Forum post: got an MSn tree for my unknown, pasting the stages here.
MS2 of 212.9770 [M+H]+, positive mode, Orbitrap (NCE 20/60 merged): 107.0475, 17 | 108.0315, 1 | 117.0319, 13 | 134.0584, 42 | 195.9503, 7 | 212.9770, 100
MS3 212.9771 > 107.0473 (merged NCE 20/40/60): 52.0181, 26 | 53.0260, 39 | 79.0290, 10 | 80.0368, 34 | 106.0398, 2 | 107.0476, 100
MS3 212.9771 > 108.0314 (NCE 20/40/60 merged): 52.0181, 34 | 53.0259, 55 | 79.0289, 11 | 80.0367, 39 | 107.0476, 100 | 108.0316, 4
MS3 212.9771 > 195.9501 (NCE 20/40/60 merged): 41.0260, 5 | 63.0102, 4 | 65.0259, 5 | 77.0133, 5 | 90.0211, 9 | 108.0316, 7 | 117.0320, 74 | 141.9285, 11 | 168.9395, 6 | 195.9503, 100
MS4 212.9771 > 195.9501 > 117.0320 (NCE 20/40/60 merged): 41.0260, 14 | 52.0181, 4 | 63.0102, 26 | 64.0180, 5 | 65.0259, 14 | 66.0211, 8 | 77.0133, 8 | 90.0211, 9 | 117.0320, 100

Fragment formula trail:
C6H6BrN4+ -(H3N)-> C6H3BrN3+ -(Br)-> C6H3N3+
- Molecular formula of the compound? C6H5BrN4
- Which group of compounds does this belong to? Pyrrolopyrimidines
- Predicted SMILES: Nc1[nH]cnc2ncc(Br)c1-2
